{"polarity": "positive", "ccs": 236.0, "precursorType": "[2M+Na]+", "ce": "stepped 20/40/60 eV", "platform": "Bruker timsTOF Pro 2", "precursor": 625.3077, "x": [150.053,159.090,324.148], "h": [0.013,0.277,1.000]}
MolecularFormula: C17H20FN3O
Predicted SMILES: CC(NC(=O)N(C)CCc1ccccn1)c1ccc(F)cc1
